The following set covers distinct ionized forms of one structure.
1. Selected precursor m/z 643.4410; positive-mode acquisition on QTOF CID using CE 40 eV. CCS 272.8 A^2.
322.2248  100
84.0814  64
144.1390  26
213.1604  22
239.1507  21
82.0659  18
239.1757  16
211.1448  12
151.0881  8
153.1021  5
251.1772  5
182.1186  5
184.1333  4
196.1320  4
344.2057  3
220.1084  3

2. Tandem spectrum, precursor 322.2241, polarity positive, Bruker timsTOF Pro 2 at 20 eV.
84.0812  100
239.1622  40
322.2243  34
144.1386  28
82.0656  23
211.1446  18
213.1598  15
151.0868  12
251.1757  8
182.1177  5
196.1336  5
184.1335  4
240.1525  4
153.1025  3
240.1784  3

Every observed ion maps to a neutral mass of 321.2169 from 643.4410 as [2M+H]+, 321.2168 from 322.2241 as [M+H]+.
Molecular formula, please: C16H27N5O2. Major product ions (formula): from the [M+H]+ precursor, 144.1386 C8H18NO+, 84.0812 C5H10N+, 82.0656 C5H8N+. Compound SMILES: CC(C)CC1COCCN1C(=O)c1cn(C2CCNCC2)nn1. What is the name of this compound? 3-(2-methylpropyl)-4-[1-(piperidin-4-yl)-1H-1,2,3-triazole-4-carbonyl]morpholine.
